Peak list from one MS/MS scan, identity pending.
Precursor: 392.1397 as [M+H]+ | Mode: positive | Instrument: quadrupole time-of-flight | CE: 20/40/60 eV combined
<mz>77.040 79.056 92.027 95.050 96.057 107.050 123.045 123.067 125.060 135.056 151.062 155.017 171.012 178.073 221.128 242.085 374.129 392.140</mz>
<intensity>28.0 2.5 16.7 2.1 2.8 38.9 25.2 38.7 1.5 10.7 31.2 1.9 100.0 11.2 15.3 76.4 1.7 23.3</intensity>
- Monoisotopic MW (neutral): 391.1314
- Looking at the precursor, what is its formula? C17H22N5O4S+
- What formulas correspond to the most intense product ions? 242.085 C11H16NO3S+, 171.012 C7H7O3S+, 151.062 C6H7N4O+, 123.067 C5H7N4+, 107.050 C7H7O+
- Write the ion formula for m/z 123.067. C5H7N4+
- Which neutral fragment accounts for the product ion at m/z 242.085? C6H6N4O
- What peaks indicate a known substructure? 77.040 = phenyl
- Molecular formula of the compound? C17H21N5O4S
- What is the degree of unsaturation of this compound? 10
- What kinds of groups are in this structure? methoxy; sulfonamide; benzene ring; pyrazole
- Please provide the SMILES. COc1ccc(S(=O)(=O)NC(c2nc(-c3ccn(C)n3)no2)C(C)C)cc1
